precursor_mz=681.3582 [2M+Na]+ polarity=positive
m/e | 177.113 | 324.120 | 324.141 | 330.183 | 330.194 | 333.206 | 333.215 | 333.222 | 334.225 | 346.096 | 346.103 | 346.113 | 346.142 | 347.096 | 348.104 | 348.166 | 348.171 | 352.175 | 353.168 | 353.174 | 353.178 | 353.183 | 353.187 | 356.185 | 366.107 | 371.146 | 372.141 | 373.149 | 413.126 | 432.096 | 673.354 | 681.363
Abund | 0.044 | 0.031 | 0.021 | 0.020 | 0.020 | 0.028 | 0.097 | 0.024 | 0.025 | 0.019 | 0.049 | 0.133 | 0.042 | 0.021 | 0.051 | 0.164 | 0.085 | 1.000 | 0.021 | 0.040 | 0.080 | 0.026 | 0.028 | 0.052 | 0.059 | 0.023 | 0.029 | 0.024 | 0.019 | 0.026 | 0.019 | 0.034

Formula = C17H23N5O2
Precursor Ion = C34H46N10NaO4+
Rdbe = 9
Smiles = CC1(C)CN(C(=O)Nc2ccc(-n3cccn3)nc2)CC(C)(C)O1
Instrument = Bruker timsTOF Pro 2
Collision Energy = 20 eV
Ccs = 265.4
